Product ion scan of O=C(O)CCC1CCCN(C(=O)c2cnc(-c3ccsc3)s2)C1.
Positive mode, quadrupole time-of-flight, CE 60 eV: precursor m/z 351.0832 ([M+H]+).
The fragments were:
mz:
79.0547,81.0701,95.0861,96.0814,110.0064,122.0062,126.9676,138.9671,165.9785,167.9938,193.9735
I(rel):
0.03,0.04,0.08,0.09,0.04,0.10,0.09,0.03,1.00,0.06,0.07
